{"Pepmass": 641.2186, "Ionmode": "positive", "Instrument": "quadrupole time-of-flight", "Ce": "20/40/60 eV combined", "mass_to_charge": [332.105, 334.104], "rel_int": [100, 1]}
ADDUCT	[2M+Na]+
FORMULA	C14H19N3O3S
